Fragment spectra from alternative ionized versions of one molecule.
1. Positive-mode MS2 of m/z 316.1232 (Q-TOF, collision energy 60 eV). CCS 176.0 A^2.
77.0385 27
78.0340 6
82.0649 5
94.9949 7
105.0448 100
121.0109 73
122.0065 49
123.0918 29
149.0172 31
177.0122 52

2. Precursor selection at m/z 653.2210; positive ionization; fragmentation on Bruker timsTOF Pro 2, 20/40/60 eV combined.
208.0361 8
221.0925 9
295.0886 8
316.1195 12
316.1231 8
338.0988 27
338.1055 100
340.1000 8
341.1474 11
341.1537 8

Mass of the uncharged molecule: 315.1159 from 316.1232 as [M+H]+; 315.1159 from 653.2210 as [2M+Na]+.
Question: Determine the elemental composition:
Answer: C15H17N5OS
Question: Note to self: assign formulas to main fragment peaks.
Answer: from the [2M+Na]+ precursor, 338.1055 C15H17N5NaOS+
Question: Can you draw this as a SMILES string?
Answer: Cc1n[nH]c(C)c1CCNC(=O)c1ccc(-c2cc[nH]n2)s1
